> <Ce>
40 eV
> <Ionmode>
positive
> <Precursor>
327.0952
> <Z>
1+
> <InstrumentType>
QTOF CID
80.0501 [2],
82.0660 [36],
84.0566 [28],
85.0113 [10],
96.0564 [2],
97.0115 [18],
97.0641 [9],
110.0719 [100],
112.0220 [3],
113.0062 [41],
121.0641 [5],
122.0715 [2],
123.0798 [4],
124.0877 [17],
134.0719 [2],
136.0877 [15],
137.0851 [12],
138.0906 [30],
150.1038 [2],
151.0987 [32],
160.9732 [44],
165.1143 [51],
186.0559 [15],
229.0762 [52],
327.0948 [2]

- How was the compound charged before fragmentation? [M+H]+
- The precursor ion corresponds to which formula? C13H19N4O2S2+
- Write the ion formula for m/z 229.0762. C8H13N4O2S+
- Molecular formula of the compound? C13H18N4O2S2
- Elucidated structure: Cc1nc(C2CCN(S(=O)(=O)c3ccc(C)s3)CC2)n[nH]1
